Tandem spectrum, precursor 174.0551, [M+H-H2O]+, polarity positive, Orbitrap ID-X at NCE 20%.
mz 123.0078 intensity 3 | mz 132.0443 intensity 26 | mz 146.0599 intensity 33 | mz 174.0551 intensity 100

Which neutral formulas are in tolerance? C10H9NO3 (+0.8 ppm), C8H11F2NS (+1.9 ppm)
What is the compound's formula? C10H9NO3
Peak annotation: 146.0599 C9H8NO+; 132.0443 C8H6NO+
Structure, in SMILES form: O=C(O)CCc1nc2ccccc2o1
